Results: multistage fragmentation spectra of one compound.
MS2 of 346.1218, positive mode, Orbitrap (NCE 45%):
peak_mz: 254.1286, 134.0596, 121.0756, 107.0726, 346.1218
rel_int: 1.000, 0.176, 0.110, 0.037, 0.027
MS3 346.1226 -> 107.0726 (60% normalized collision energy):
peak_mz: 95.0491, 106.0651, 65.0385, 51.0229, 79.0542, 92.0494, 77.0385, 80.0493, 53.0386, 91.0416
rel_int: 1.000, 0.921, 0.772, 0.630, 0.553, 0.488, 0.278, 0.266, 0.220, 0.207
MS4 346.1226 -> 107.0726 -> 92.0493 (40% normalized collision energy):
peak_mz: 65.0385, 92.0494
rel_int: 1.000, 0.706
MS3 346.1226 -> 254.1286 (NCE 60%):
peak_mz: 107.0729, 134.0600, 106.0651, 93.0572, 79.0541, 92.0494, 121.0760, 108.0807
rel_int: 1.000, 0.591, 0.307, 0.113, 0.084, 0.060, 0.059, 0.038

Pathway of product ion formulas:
C17H20N3O3S+ -(C10H11N2O3S)-> C7H9N+ -(CH3)-> C6H6N+
C17H20N3O3S+ -(C2H4O2S)-> C15H16N3O+
1. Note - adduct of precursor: [M+H]+
2. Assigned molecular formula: C17H19N3O3S
3. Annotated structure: O=C(Cc1ccc(C)nc1)Nc1cccc(N2CCCS2(=O)=O)c1
